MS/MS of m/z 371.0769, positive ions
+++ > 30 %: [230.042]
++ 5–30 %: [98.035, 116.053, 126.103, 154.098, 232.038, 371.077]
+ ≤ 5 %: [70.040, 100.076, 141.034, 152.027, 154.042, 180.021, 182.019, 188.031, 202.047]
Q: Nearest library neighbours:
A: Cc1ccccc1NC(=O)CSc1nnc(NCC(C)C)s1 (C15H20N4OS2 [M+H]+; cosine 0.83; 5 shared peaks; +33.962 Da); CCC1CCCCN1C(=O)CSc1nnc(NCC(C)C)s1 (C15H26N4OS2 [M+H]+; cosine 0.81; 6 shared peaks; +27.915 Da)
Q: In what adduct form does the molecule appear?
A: [M+H]+
Q: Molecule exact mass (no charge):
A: 370.0689
Q: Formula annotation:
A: C15H19ClN4OS2
Q: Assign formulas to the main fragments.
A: 230.042 C8H12N3OS2+, 188.031 C6H10N3S2+, 180.021 C9H7ClNO+
Q: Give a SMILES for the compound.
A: Cc1ccc(NC(=O)CSc2nnc(NCC(C)C)s2)c(Cl)c1
Q: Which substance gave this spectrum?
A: N-(2-chloro-4-methylphenyl)-2-({5-[(2-methylpropyl)amino]-1,3,4-thiadiazol-2-yl}sulfanyl)acetamide
Q: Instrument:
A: Bruker timsTOF Pro 2
Q: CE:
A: 20/40/60 eV combined
Q: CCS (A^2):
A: 194.2
